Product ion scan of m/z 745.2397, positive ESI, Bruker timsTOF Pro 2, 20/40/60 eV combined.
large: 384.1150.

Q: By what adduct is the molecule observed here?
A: [2M+Na]+
Q: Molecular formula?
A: C18H20FN3O2S
Q: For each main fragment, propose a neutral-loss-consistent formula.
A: 384.1150 C18H20FN3NaO2S+
